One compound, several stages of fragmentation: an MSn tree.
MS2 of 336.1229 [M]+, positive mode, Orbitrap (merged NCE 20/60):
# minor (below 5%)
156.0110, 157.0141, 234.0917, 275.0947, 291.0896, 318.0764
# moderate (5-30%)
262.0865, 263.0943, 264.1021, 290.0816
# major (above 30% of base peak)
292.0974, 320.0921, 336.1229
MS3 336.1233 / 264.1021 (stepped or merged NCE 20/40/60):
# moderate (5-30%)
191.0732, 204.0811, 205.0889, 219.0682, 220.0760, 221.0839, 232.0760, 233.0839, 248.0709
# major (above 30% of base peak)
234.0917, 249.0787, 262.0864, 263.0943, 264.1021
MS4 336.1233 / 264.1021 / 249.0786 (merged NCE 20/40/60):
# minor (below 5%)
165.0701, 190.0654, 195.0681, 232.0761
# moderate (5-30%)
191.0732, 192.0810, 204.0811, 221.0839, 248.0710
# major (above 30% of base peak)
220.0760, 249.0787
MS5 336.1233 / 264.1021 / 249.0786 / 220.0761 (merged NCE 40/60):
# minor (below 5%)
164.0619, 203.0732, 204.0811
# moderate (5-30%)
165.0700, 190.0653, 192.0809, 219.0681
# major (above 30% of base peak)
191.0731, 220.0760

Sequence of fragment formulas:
C20H18NO4+, minus C3H4O2 gives C17H14NO2+, minus CH3 gives C16H11NO2+, minus CHO gives C15H10NO+
Question: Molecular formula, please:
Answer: C20H18NO4+
Question: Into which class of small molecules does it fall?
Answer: Protoberberine alkaloids and derivatives
Question: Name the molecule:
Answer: Epiberberine
Question: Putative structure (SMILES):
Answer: COc1cc2c(cc1OC)-c1cc3ccc4c(c3c[n+]1CC2)OCO4
Question: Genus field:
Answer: Coptis
